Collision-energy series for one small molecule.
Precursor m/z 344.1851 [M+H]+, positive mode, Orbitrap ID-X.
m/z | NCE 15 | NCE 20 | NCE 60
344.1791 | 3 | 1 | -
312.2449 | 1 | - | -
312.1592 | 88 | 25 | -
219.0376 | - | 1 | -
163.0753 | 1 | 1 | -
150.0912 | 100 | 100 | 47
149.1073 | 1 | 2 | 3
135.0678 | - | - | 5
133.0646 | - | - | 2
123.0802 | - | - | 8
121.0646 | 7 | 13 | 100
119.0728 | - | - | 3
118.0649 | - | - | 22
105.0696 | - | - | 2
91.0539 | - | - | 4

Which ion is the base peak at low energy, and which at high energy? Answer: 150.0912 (C9H12NO+) and 121.0646 (C8H9O+), respectively.
1. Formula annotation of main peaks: 312.1592 C19H22NO3+, 150.0912 C9H12NO+, 121.0646 C8H9O+, 118.0649 C8H8N+
2. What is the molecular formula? C20H25NO4
3. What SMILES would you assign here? O(C)C(CNC(=O)CCc1ccc(OC)cc1)c1cccc(OC)c1
